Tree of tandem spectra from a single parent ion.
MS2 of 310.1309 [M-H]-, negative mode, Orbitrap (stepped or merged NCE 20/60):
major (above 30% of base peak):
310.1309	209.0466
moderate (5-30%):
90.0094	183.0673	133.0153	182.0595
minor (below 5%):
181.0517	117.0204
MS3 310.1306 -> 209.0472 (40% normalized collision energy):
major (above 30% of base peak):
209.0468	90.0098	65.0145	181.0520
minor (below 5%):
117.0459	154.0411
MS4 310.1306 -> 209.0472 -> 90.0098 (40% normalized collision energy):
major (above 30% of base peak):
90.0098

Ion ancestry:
C16H16N5O2- -(C5H11NO)-> C11H5N4O- -(C7H5NO)-> C4N3-
What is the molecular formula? C16H17N5O2. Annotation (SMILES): N#Cc1cnn(-c2ccccc2)c1NC(=O)CN1CCOCC1.
